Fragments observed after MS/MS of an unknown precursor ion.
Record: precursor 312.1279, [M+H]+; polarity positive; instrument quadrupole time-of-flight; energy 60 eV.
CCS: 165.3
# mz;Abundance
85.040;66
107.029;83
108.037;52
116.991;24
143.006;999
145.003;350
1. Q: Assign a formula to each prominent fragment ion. 143.006 C7H5ClF+, 108.037 C7H5F+, 107.029 C7H4F+, 85.040 C3H5N2O+
2. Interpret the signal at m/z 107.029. C7H4F+
3. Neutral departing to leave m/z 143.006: C8H15N3O
4. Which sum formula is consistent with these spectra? C15H19ClFN3O
5. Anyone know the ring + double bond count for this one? 7
6. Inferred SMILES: n1nc(C)oc1CN(Cc1ccc(Cl)cc1F)C(C)(C)C
